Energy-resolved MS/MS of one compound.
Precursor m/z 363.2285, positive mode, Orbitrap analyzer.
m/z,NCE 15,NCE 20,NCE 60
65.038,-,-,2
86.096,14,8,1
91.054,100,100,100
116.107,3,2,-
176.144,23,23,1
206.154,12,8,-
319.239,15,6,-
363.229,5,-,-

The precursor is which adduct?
[M+H]+
Dominant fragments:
319.239 C19H31N2O2+; 206.154 C13H20NO+; 176.144 C12H18N+; 91.054 C7H7+; 86.096 C5H12N+
Assigned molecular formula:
C20H30N2O4
Compound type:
Benzenoids / Benzene and substituted derivatives
What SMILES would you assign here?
C(=O)(NC(CC(C)C)C(=O)NC(C=O)CCCC)OCc1ccccc1
What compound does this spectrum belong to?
calpeptin
